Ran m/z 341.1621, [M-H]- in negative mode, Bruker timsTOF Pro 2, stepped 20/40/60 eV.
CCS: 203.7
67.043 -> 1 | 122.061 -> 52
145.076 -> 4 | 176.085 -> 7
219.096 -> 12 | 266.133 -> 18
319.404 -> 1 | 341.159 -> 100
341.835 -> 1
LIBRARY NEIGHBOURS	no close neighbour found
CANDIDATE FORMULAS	C18H22N4O3 (+0.5 ppm), C16H27N2O4P (-4.3 ppm), C17H26O7 (+4.5 ppm), C14H30O7S (-5.4 ppm), C18H22F4N2 (-7.4 ppm); 48 CHNOPSFCl formulas within 10 ppm
FORMULA	C18H22N4O3
PRECURSOR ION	C18H21N4O3-
FRAGMENTS	176.085 C9H10N3O-, 145.076 C9H9N2-, 122.061 C7H8NO-
SMILES	Cc1ccc(O)c(NC(=O)C2CCC(=O)N(C)C2c2cnn(C)c2)c1
